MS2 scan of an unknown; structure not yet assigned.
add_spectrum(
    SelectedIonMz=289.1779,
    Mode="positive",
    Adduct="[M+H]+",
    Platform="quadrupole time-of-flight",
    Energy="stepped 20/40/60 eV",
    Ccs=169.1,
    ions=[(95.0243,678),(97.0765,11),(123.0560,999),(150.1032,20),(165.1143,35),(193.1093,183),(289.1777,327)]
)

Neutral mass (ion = [M+H]+): 289.1779 - 1.0073 = 288.1706 Da.
15 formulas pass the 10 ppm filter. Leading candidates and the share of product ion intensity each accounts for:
C11H21FN6O2 -1.3 ppm, 100%
C14H20N6O +2.7 ppm, 100%
C12H25N4O2P -3.1 ppm, 100%
C8H22F2N6O3 -5.3 ppm, 55%
C11H24N6OS -9.0 ppm, 91%
Coverage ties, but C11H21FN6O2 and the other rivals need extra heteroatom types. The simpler C14H20N6O is right (+2.7 ppm; RDBE 8).
Proposed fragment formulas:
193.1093 C9H13N4O+, loss of C5H8N2
165.1143 C8H13N4+, loss of C6H8N2O
123.0560 C6H7N2O+, loss of C8H14N4
95.0243 C4H3N2O+, loss of C10H18N4
Fragmentation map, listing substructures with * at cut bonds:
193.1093 *C(=O)N1CCCCC1c1n[nH]c(C)n1
165.1143 *N1CCCCC1c1n[nH]c(C)n1
123.0560 *C(=O)c1cnn(CC)c1
95.0243 *C(=O)c1cnn(*)c1
The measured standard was 1-(1-ethyl-1H-pyrazole-4-carbonyl)-2-(5-methyl-1H-1,2,4-triazol-3-yl)piperidine (C14H20N6O), SMILES CCn1cc(C(=O)N2CCCCC2c2n[nH]c(C)n2)cn1.
